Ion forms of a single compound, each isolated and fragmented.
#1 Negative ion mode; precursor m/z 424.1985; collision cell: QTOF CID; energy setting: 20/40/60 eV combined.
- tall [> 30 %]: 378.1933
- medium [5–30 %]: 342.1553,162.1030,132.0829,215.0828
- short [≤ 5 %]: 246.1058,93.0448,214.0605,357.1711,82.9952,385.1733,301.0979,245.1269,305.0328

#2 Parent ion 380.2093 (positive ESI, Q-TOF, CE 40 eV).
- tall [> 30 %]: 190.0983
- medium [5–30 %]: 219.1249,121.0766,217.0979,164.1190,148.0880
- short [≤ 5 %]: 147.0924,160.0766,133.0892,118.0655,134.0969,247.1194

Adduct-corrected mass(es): 379.2003 from 424.1985 as [M+HCOO]-, 379.2020 from 380.2093 as [M+H]+.
formula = C21H25N5O2
fragments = from the [M+H]+ precursor, 219.1249 C11H15N4O+, 217.0979 C12H13N2O2+, 190.0983 C10H12N3O+, 164.1190 C9H14N3+, 121.0766 C7H9N2+
smiles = O=C(NCC(=O)N1CCCc2ccccc21)N1CCN(c2ccccn2)CC1
